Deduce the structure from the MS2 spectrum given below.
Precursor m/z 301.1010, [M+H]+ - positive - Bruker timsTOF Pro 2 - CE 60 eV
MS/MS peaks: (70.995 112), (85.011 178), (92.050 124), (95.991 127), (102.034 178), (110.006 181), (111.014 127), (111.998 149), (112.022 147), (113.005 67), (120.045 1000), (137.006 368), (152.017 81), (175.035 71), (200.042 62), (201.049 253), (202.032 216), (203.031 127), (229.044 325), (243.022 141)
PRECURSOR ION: C16H17N2O2S+
FORMULA: C16H16N2O2S
SMILES: CCOc1ccccc1-c1nc(-c2c(C)noc2C)cs1
